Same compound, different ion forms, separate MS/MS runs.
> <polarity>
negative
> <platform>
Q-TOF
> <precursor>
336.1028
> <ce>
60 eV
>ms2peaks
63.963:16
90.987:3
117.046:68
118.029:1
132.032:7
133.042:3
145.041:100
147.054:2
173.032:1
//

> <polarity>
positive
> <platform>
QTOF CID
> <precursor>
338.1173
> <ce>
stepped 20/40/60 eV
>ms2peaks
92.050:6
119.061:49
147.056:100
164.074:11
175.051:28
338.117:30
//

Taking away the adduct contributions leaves 337.1101 from 336.1028 as [M-H]-, 337.1100 from 338.1173 as [M+H]+.
Q: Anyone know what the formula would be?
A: C15H19N3O4S
Q: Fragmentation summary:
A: from the [M+H]+ precursor, 175.051 C9H7N2O2+; 164.074 C6H14NO2S+; 147.056 C8H7N2O+; 119.061 C7H7N2+; 92.050 C6H6N+
Q: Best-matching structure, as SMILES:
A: CC1CCN(C(=O)Cn2c(=O)[nH]c3ccccc32)CCS1(=O)=O
